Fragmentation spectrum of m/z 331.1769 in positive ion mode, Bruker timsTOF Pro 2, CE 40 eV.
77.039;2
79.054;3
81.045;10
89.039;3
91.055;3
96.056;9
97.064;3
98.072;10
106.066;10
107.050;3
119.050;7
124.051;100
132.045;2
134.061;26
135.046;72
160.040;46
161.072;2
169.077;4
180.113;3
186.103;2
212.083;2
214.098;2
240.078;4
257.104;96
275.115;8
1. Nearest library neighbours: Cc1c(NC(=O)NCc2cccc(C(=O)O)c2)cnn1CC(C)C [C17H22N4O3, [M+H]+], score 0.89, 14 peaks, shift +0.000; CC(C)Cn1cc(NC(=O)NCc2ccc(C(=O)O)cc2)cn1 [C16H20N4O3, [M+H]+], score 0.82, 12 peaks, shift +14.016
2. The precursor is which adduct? [M+H]+
3. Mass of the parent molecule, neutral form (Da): 330.1692
4. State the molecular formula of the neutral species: C17H22N4O3
5. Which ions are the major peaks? 257.104 C13H13N4O2+, 160.040 C9H6NO2+, 135.046 C8H7O2+, 134.061 C8H8NO+, 124.051 C5H6N3O+
6. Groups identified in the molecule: carboxylic acid; urea; benzene ring; pyrazole
7. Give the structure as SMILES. CCC(C)n1ncc(NC(=O)NCc2cccc(C(=O)O)c2)c1C
8. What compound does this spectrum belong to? 3-[({[1-(butan-2-yl)-5-methyl-1H-pyrazol-4-yl]carbamoyl}amino)methyl]benzoic acid
